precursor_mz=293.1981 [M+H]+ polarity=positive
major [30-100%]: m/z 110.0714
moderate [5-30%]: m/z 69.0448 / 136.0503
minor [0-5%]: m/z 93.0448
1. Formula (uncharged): C15H24N4O2
2. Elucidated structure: Cc1nccc(NC(=O)NCC2CCOC2C(C)(C)C)n1
3. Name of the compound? 3-{[(2S,3R)-2-tert-butyloxolan-3-yl]methyl}-1-(2-methylpyrimidin-4-yl)urea
4. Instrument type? Bruker timsTOF Pro 2
5. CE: 40 eV
6. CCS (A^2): 180.7
